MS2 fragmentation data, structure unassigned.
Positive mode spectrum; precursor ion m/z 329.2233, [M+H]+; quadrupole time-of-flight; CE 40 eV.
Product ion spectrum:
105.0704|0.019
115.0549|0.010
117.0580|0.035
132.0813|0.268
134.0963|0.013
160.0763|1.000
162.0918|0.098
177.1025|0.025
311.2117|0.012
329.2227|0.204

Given [M+H]+, one obtains M = 329.2233 - 1.0073 = 328.2160 Da.
A 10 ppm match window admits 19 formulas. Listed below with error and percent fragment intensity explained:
C13H28N8S +0.8 ppm, 31%
C20H28N2O2 +2.9 ppm, 100%
C15H29ClN6 +5.5 ppm, 78%
C13H25FN8O +7.6 ppm, 32%
C15H26F2N6 -8.2 ppm, 31%
Since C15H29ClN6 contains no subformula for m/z 311.2117, and C20H28N2O2 yields C20H27N2O+, the latter is preferred.
C20H28N2O2 was retained as the molecular formula: +2.9 ppm, RDBE 8, best fragment agreement.
Fragment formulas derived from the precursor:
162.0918 C10H12NO+, loss of C10H17NO
160.0763 C10H10NO+, loss of C10H19NO
132.0813 C9H10N+, loss of C11H19NO2
117.0580 C8H7N+, loss of C12H22NO2
Compound: Cc1nc(C2CC2)ccc1C(=O)NCC1CCC2(CCCCC2)O1; Formula: C20H28N2O2
Isomers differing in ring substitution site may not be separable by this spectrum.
